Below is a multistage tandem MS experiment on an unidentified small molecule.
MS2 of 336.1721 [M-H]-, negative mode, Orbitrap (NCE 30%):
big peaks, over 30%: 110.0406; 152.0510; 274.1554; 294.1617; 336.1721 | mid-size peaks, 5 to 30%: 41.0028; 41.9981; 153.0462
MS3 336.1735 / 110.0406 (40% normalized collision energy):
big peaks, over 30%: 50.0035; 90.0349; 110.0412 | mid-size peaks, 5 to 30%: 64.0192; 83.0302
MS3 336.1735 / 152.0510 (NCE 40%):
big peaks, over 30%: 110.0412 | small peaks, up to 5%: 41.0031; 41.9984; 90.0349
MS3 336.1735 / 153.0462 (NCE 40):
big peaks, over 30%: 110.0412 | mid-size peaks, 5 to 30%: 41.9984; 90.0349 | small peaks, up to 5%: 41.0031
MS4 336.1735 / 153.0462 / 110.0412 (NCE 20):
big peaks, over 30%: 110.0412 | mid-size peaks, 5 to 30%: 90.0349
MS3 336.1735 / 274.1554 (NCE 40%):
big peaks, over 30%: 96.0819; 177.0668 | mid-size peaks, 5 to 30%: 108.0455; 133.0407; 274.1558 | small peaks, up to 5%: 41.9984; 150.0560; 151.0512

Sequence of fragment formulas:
C17H23FN3O3-, minus C11H18N2O3 gives C6H5FN-
C17H23FN3O3-, minus C7H18FNO3 gives C10H5N2-
C17H23FN3O3-, minus C2H3FO gives C15H20N3O2-
Deduce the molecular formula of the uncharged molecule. C17H24FN3O3
Which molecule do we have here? N-{4-fluoro-3-[4-(1-hydroxybutan-2-yl)piperazine-1-carbonyl]phenyl}acetamide
Compound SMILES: CCC(CO)N1CCN(C(=O)c2cc(NC(C)=O)ccc2F)CC1
